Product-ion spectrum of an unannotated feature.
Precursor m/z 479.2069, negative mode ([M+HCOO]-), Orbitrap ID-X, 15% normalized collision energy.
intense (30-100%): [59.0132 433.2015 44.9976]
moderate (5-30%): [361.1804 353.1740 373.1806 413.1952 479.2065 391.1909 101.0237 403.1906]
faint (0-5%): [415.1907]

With [M+HCOO]- as the ion type, we get M = 479.2069 - 44.9982 = 434.2087.
At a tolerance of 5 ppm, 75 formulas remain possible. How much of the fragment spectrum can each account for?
C17H28F2N6O5 -0.5 ppm, 75%
C18H32FN4O5P -1.7 ppm, 76%
C19H32ClFN4O4 -2.1 ppm, 76%
C18H32F2N6S2 -2.5 ppm, 87%
C24H31FO6 -4.1 ppm, 100%
Record: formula C24H31FO6; mass accuracy -4.1 ppm; RDBE 9; chosen by fragment support.
Top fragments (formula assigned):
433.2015 C24H30FO6-, loss of formic acid from the adduct (CH2O2)
415.1907 C24H28FO5-, loss of CH4O3
413.1952 C24H29O6-, loss of CH3FO2
403.1906 C23H28FO5-, loss of C2H4O3
361.1804 C24H25O3-, loss of CH7FO5
353.1740 C22H25O4-, loss of C3H7FO4
101.0237 C4H5O3-, loss of C21H27FO5
59.0132 C2H3O2-, loss of C23H29FO6; acetate or sugar cross-ring ion
44.9976 CHO2-, loss of C24H31FO6
Substructure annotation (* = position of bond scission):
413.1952 *C12C(O)CC3(C)C(CC(C)C3(O)C(=O)COC(C)=O)C1CCC1=CC(=O)C=CC12C
353.1740 *CC(=O)C1(O)C(C)CC2C3CCC4=CC(=O)C=CC4(C)C3(*)C(O)CC21C
101.0237 *C(=O)COC(C)=O
59.0132 *OC(C)=O
Identification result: Dexamethasone acetate (C24H31FO6) with SMILES CC(=O)OCC(=O)C1(O)C(C)CC2C3CCC4=CC(=O)C=CC4(C)C3(F)C(O)CC21C.
